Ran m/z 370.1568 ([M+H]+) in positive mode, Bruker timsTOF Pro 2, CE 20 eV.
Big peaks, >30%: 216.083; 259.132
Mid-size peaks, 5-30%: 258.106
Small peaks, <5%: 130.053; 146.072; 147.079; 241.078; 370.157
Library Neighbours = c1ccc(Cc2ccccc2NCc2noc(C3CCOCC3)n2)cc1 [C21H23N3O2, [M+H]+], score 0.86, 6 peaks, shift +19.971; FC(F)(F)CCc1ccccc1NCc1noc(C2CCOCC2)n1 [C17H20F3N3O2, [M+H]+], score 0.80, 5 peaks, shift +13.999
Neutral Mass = 369.1489
Formula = C20H20FN3O3
Fragments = 258.106 C14H13FN3O+, 216.083 C13H11FNO+, 146.072 C8H8N3+
Groups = aniline nitrogen; benzene ring; aryl fluoride
Smiles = Fc1cccc(Oc2ccccc2NCc2noc(C3CCOCC3)n2)c1
